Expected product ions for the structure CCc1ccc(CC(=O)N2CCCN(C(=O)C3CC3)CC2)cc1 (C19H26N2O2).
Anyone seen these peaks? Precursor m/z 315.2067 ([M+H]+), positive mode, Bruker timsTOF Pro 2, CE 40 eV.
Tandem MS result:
69.034: 3
84.081: 3
91.055: 12
98.061: 5
99.092: 2
101.108: 100
103.055: 2
104.063: 3
117.071: 6
119.086: 93
126.092: 40
169.134: 21
204.139: 15
247.181: 8
